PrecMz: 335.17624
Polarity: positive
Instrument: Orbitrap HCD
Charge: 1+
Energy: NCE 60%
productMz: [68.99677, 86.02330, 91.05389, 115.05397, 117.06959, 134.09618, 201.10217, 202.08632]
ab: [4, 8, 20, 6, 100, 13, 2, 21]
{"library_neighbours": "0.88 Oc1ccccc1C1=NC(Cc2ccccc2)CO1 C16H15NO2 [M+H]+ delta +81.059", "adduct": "[M+H]+", "formula": "C21H22N2O2", "fragments": "202.08632 C12H12NO2+; 134.09618 C9H12N+; 117.06959 C9H9+; 115.05397 C9H7+; 91.05389 C7H7+", "rdbe": "12", "smiles": "c1ccc(CC2COC(CC3=NC(Cc4ccccc4)CO3)=N2)cc1"}
